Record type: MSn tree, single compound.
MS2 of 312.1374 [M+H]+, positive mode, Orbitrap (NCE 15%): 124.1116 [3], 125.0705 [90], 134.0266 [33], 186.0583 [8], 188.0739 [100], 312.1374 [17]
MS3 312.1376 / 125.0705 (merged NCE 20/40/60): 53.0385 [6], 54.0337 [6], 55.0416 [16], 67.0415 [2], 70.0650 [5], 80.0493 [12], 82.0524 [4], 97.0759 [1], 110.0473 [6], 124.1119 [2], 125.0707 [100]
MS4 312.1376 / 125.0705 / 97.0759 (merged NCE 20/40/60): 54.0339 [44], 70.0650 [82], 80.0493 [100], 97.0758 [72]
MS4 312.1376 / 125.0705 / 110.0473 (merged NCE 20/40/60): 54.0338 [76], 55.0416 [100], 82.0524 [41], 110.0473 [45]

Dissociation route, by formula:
C14H22N3O3S+, minus C8H13NO2S gives C6H9N2O+, minus CO gives C5H9N2+
C14H22N3O3S+, minus C8H13NO2S gives C6H9N2O+, minus CH3 gives C5H6N2O+
1. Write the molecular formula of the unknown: C14H21N3O3S
2. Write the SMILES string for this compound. C(C)c1cnc(OC2CCN(S(=O)(=O)C3CC3)CC2)nc1
